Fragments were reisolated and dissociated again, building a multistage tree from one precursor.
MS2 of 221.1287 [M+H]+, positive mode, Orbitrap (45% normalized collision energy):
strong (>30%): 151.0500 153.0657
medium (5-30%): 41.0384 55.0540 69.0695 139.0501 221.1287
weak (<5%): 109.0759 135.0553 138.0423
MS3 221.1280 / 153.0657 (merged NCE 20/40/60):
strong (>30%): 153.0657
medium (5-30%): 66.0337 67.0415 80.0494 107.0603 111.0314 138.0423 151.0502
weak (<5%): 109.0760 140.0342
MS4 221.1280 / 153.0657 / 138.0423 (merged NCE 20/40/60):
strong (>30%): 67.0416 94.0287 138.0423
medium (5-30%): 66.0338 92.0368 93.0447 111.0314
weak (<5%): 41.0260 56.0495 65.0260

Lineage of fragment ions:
C12H17N2O2+, minus C5H8 gives C7H9N2O2+, minus CH3 gives C6H6N2O2+
- Chemical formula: C12H16N2O2
- SMILES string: C1(N(C)c2cc(C(=O)O)ccn2)CCCC1
- Name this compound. 2-[cyclopentyl(methyl)amino]pyridine-4-carboxylic acid
